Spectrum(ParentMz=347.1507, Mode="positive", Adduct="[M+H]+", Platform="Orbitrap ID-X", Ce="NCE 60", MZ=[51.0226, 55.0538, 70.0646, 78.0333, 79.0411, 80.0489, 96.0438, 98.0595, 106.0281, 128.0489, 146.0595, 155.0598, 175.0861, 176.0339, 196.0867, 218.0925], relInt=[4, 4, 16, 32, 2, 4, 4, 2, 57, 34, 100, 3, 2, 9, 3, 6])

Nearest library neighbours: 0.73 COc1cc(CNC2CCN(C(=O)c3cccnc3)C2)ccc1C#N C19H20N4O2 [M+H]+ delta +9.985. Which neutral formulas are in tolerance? C14H23ClF4N2O (-0.2 ppm), C20H18N4O2 (+1.3 ppm), C16H23FO7 (+1.9 ppm), C12H22N6O4S (+3.2 ppm), C10H24FN4O6P (+4.8 ppm); 38 CHNOPSFCl formulas within 5 ppm. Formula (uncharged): C20H18N4O2. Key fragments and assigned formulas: 218.0925 C11H12N3O2+, 146.0595 C9H8NO+, 128.0489 C9H6N+, 106.0281 C6H4NO+, 80.0489 C5H6N+, 78.0333 C5H4N+, 70.0646 C4H8N+, 55.0538 C4H7+. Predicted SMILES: O=C(NC1CCN(C(=O)c2ccncc2)C1)c1ccc2ccccc2n1.
